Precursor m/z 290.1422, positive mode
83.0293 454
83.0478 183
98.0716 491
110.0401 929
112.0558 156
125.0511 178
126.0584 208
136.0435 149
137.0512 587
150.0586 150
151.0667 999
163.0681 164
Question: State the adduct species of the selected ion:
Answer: [M+H]+
Question: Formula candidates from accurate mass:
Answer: C14H16FN5O (+3.6 ppm), C8H18F3N5O3 (-4.3 ppm), C15H25Cl2N (-5.1 ppm), C9H22F2N3O3P (-6.1 ppm), C11H22F3NO2S (+9.0 ppm); 20 CHNOPSFCl formulas within 10 ppm
Question: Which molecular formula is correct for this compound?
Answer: C14H16FN5O
Question: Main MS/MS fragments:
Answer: 151.0667 C8H8FN2+; 137.0512 C7H6FN2+; 126.0584 C6H7FN2+; 110.0401 C6H5FN+; 98.0716 C4H8N3+
Question: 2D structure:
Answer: CCc1nc(CN2CCC(=O)Nc3cc(F)ccc32)n[nH]1
Question: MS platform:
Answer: Bruker timsTOF Pro 2
Question: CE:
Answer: 60 eV
Question: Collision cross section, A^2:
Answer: 164.1
